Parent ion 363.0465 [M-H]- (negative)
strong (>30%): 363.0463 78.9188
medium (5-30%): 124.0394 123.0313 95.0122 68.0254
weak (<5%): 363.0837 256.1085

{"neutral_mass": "364.0535", "formula": "C15H17BrN4O2", "smiles": "O=C(NCC1(c2cccc(Br)c2)CCOCC1)c1c[nH]nn1", "instrument": "Bruker timsTOF Pro 2", "collision_energy": "40 eV", "ccs": "181.1"}
